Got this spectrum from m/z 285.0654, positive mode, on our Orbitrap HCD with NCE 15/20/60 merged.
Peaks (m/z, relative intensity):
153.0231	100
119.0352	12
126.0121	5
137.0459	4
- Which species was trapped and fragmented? [M+H]+
- Molecule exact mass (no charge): 284.0579
- Formula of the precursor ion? C10H13N4O4S+
- Neutral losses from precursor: C5H8O4 (an anhydropentose) to 153.0231
- Which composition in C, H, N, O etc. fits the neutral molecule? C10H12N4O4S
- Structural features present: alcohol; imidazole; pyrimidine
- SMILES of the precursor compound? OCC1OC(n2cnc3c(=S)nc[nH]c32)C(O)C1O
